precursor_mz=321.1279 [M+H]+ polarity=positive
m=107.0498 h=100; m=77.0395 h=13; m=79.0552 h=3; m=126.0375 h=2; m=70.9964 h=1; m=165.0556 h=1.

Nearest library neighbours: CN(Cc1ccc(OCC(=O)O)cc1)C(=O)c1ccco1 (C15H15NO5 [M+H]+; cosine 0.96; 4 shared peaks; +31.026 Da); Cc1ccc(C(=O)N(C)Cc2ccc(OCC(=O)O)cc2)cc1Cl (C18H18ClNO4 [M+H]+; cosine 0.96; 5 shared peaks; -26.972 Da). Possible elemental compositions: C11H23F2O6P (+1.8 ppm), C16H20N2O3S (+3.6 ppm), C13H24N2O3S2 (-6.9 ppm); 57 CHNOPSFCl formulas within 10 ppm. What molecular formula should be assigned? C16H20N2O3S. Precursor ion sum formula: C16H21N2O3S+. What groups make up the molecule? carboxylic acid, tertiary amine, benzene ring, thiazole. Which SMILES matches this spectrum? CCc1nc(CN(C)Cc2ccc(OCC(=O)O)cc2)cs1. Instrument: Bruker timsTOF Pro 2. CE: 60 eV.
